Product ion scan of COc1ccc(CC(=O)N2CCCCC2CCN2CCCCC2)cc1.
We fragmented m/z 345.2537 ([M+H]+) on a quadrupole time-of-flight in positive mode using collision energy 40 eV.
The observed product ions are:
dominant: 260.165 [C16H22NO2+], 84.081 [C5H10N+] | intermediate: 121.066 [C8H9O+] | minor: 112.113 [C7H14N+], 232.134 [C14H18NO2+]
CCS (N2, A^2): 182.8
